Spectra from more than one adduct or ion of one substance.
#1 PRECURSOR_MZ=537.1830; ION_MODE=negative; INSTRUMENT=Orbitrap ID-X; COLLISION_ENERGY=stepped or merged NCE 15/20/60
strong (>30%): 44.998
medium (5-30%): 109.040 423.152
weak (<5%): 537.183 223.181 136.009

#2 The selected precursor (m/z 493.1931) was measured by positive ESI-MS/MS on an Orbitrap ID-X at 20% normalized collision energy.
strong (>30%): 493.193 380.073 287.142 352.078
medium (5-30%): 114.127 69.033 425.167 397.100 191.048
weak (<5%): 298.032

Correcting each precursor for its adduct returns 492.1848 from 537.1830 as [M+HCOO]-; 492.1858 from 493.1931 as [M+H]+.
{"formula": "C23H32N4O4S2", "fragments": "from the [M+H]+ precursor, 380.073 C16H18N3O4S2+, 352.078 C15H18N3O3S2+, 287.142 C13H23N2O3S+, 114.127 C7H16N+, 69.033 C4H5O+", "smiles": "C1CC1c1nc(-c2cc(S(=O)(=O)N3CCC(C(=O)NC4CCC(C)CC4)CC3)c(C)s2)no1"}
